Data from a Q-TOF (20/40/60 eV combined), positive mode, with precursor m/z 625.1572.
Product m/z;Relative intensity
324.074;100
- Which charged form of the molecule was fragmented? [2M+Na]+
- What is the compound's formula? C13H11F4N3O
